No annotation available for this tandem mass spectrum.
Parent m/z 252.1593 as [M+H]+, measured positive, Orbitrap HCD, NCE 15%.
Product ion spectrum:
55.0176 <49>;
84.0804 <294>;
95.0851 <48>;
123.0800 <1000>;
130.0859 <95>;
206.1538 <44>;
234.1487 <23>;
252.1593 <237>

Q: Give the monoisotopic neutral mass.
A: 251.1521
Q: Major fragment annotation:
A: 130.0859 C6H12NO2+, 123.0800 C8H11O+, 95.0851 C7H11+, 84.0804 C5H10N+, 55.0176 C3H3O+
Q: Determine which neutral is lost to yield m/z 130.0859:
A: C8H10O
Q: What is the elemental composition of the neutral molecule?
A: C14H21NO3
Q: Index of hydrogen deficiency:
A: 5
Q: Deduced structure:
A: O=C(NC1(C(=O)O)CCCC1)C1CC12CCCC2
